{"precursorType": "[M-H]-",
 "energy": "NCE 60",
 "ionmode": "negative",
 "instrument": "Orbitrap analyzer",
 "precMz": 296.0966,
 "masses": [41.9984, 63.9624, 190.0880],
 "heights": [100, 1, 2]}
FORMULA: C14H19NO4S
SMILES: CC(C)S(=O)(=O)NC(=O)c1ccc2c(c1)C(C)(C)CO2
